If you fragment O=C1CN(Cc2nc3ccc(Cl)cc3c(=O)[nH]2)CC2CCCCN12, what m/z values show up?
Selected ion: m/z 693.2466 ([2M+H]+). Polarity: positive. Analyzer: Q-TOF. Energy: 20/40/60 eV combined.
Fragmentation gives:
347.127 100 = C17H20ClN4O2+ | 167.118 17 = C9H15N2O+ | 139.124 5 = C8H15N2+
Ion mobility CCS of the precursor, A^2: 236.1
